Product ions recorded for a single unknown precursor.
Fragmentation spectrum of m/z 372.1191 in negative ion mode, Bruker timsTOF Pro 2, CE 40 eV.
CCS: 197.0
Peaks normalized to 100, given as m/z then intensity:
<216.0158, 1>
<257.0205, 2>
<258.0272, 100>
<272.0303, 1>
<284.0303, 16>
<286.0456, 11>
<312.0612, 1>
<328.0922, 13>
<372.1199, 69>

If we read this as [M-H]-, the neutral should be 372.1191 + 1.0073 = 373.1264 Da.
Accurate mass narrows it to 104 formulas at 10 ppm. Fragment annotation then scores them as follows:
C20H24NO2PS -0.4 ppm, 100%
C19H20FN3O2S +0.9 ppm, 100%
C9H18F3N9O2S +2.0 ppm, 100%
C18H19N3O6 -2.7 ppm, 100%
Both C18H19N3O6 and C19H20FN3O2S rationalize the MS/MS pattern to the same extent, and the correct formula is C19H20FN3O2S (+0.9 ppm, RDBE 11).
Fragments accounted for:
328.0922 C17H15FN3OS-, loss of C2H4O
286.0456 C14H9FN3OS-, loss of C5H10O
284.0303 C14H7FN3OS-, loss of C5H12O
258.0272 C13H7FN2OS-, loss of C6H12NO
Conclusion: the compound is CC1CN(Cc2nc3cc(-c4ccc(F)cc4)sc3c(=O)[nH]2)CC(C)O1, formula C19H20FN3O2S.
